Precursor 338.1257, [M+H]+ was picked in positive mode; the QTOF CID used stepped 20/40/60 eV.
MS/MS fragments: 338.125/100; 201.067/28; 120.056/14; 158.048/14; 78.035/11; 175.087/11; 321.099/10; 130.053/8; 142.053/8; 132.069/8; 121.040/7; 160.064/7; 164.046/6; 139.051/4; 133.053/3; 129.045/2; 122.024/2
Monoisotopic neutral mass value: 337.1175
Formula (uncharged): C17H15N5O3
Best-matching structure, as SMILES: COc1ccc(-n2ccc(C(=O)Nc3cnccc3C(N)=O)n2)cc1
Name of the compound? 3-[1-(4-methoxyphenyl)-1H-pyrazole-3-amido]pyridine-4-carboxamide
